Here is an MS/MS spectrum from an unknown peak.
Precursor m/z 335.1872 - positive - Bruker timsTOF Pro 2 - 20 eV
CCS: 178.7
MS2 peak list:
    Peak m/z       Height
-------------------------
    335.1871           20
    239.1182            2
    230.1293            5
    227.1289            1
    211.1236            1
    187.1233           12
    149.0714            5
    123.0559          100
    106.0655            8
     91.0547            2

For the [M+H]+ case the neutral comes to 335.1872 - 1.0073 = 334.1799 Da.
Q: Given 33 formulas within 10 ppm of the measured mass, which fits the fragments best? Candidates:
C20H22N4O +1.7 ppm, 100%
C17H23FN4O2 -1.7 ppm, 99%
C10H20F2N10O +2.9 ppm, 100%
Equal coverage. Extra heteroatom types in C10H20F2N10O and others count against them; C20H22N4O stands (+1.7 ppm, RDBE 12).
Product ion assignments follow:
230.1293 C13H16N3O+, loss of C7H7N
149.0714 C8H9N2O+, loss of C12H14N2
123.0559 C6H7N2O+, loss of C14H16N2
106.0655 C7H8N+, loss of C13H15N3O
ID: Cc1c(C(=O)N(Cc2ccccc2)C(C)c2ccccn2)cnn1C  FORMULA: C20H22N4O
